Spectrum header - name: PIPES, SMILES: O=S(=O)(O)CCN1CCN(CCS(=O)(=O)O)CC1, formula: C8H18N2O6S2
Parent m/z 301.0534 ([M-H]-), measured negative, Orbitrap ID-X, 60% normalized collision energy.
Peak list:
mz 79.957 abund 653 (O3S-)
mz 80.965 abund 92 (HO3S-)
mz 106.980 abund 74 (C2H3O3S-)
mz 136.007 abund 32 (C3H6NO3S-)
mz 150.023 abund 41 (C4H8NO3S-)
mz 193.065 abund 999 (C6H13N2O3S-)
